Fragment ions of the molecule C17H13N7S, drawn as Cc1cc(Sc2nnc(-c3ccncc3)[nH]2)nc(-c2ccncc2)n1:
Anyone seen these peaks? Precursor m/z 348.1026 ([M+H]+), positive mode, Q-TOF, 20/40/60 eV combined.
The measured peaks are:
348.1031 (100, C17H14N7S+), 293.0860 (3), 289.1206 (7), 288.1244 (3), 287.1170 (3), 261.1142 (5), 216.0598 (6), 203.0513 (8, C10H9N3S+), 171.0773 (4), 170.0719 (3, C10H8N3+), 159.0796 (5), 158.0752 (6), 150.0249 (3), 123.0144 (10), 105.0452 (50), 79.0414 (6, C5H5N+)
